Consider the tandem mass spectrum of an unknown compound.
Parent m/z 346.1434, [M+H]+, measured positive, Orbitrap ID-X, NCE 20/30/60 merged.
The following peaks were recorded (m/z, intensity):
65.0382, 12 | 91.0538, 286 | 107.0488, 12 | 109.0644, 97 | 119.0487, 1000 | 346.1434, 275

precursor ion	C22H20NO3+
fragments	119.0487 C8H7O+; 109.0644 C7H9O+; 91.0538 C7H7+
formula	C22H19NO3
smiles	Cc1ccccc1C(=O)Nc1ccc(OC(=O)c2ccccc2C)cc1
